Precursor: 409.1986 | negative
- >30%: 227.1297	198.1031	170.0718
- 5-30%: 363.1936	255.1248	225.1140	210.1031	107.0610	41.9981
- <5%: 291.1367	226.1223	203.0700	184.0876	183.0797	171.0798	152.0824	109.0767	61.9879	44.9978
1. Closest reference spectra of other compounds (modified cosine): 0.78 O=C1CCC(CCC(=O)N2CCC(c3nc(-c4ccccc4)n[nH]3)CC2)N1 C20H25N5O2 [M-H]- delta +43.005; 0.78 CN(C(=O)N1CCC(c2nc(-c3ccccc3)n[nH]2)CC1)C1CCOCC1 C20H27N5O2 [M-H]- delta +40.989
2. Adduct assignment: [M+HCOO]-
3. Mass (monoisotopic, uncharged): 364.2012
4. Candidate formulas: C19H34ClFOS (+0.3 ppm), C15H24F4N6 (+1.5 ppm), C20H24N6O (-2.1 ppm), C22H27F3O (-2.8 ppm); 20 CHNOPSFCl formulas within 5 ppm
5. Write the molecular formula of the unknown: C20H24N6O
6. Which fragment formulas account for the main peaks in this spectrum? 227.1297 C13H15N4-; 198.1031 C12H12N3-; 170.0718 C10H8N3-
7. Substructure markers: 41.9981 = cyanate
8. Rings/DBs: 12
9. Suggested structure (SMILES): CC(C)(C(=O)N1CCC(c2nc(-c3ccccc3)n[nH]2)CC1)c1cnc[nH]1
10. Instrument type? Orbitrap ID-X
11. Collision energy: NCE 60%
